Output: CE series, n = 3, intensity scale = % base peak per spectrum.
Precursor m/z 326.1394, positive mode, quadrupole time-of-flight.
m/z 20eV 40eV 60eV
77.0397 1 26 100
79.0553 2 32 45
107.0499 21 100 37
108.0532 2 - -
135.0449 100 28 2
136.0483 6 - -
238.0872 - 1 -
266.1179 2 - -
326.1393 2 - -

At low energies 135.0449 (C8H7O2+) dominates the spectrum; 77.0397 (C6H5+) does so at high energies.
{"adduct": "[M+H]+", "fragments": "135.0449 C8H7O2+, 107.0499 C7H7O+, 79.0553 C6H7+, 77.0397 C6H5+", "formula": "C19H19NO4", "smiles": "COC(=O)C1CCN(C(=O)c2ccoc2C2CC2)c2ccccc21", "name": "methyl 1-(2-cyclopropylfuran-3-carbonyl)-1,2,3,4-tetrahydroquinoline-4-carboxylate"}
